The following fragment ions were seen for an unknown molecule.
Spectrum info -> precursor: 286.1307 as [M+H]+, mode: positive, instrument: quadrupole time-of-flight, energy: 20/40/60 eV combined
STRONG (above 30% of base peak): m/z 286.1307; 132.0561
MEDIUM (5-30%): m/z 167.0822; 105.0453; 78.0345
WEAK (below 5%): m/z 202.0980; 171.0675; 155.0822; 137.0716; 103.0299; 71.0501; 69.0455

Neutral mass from [M+H]+: 286.1307 - 1.0073 = 285.1234 Da.
formula_candidates=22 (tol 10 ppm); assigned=C14H15N5O2; error=+3.0 ppm; rdbe=10
Assigned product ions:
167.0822 C8H11N2O2+, loss of C6H5N3
132.0561 C7H6N3+, loss of C7H10N2O2
105.0453 C6H5N2+, loss of C8H11N3O2
78.0345 C5H4N+, loss of C9H12N4O2
69.0455 C3H5N2+, loss of C11H11N3O2
Fragment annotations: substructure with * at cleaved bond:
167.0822 *CC1CCOC1c1nc(C)no1
132.0561 *CNc1cnccc1C#N
105.0453 *c1cnccc1C#N
78.0345 *c1ccncc1*
With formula C14H15N5O2, the structure that explains the spectrum is Cc1noc(C2OCCC2CNc2cnccc2C#N)n1.
